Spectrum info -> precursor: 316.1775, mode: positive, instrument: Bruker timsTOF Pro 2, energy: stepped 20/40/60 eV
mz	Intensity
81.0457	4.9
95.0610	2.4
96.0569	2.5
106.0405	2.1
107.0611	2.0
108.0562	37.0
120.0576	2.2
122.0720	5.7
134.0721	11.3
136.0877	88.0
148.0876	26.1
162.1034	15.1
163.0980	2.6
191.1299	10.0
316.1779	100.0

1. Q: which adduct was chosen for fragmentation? [M+H]+
2. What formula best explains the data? C16H21N5O2
3. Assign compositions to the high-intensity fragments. 148.0876 C8H10N3+; 136.0877 C7H10N3+; 108.0562 C5H6N3+
4. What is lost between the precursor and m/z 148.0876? C8H12N2O2
5. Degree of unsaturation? 9
6. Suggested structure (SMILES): c1cnnc(N2CCCN(Cc3noc4c3COCC4)CC2)c1
